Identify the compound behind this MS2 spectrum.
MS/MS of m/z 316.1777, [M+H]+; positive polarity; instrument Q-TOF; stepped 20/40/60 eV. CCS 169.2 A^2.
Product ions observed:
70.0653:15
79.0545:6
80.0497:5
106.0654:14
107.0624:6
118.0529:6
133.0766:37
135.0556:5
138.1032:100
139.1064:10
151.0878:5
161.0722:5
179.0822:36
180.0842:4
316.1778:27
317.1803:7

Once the [M+H]+ adduct is accounted for, M = 316.1777 - 1.0073 = 315.1704 Da.
Within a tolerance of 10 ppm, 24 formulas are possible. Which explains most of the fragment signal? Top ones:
C13H22FN5O3 -0.8 ppm, 90%
C14H26N3O3P -2.4 ppm, 90%
C16H21N5O2 +2.9 ppm, 89%
C11H22ClN9 +5.6 ppm, 92%
C13H25N5O2S -7.8 ppm, 89%
The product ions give C16H21N5O2 and C11H22ClN9 the same support; formula: C16H21N5O2 (+2.9 ppm, RDBE 9).
Explained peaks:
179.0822 C9H11N2O2+, loss of C7H11N3
138.1032 C7H12N3+, loss of C9H10N2O2
133.0766 C8H9N2+, loss of C8H13N3O2
118.0529 C7H6N2+, loss of C9H16N3O2
107.0624 C6H7N2+, loss of C10H15N3O2
106.0654 C7H8N+, loss of C9H14N4O2
70.0653 C4H8N+, loss of C12H14N4O2; pyrrolinium (proline/pyrrolidine immonium)
Fragment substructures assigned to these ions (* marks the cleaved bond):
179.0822 *C(=O)c1c[nH]nc1C1CCOCC1
138.1032 *N1CCC(n2cccn2)C1
70.0653 *C1CCN(*)C1
Our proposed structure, O=C(c1c[nH]nc1C1CCOCC1)N1CCC(n2cccn2)C1, matches the formula C16H21N5O2.
